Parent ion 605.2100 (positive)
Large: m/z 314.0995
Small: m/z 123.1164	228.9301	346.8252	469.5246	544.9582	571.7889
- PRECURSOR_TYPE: [2M+Na]+
- Suggest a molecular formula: C15H17NO5
- Annotated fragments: 314.0995 C15H17NNaO5+
- What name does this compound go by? 4-(1,3-dioxaindane-5-amido)cyclohexane-1-carboxylic acid
- SMILES: O=C(NC1CCC(C(=O)O)CC1)c1ccc2c(c1)OCO2
- Instrument: Bruker timsTOF Pro 2
- Energy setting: 20 eV
- Collision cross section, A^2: 237.2
